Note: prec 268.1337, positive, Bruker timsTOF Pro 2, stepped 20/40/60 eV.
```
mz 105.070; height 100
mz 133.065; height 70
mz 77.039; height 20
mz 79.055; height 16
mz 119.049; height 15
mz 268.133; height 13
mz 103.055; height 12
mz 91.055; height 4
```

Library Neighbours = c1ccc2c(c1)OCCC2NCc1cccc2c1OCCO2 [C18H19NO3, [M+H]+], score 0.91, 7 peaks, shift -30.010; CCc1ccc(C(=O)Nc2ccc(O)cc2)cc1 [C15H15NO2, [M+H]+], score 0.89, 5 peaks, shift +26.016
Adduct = [M+H]+
Neutral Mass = 267.1259
Formula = C17H17NO2
Groups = amide; benzene ring
Smiles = Cc1ccccc1C(=O)NCc1ccc2c(c1)COC2
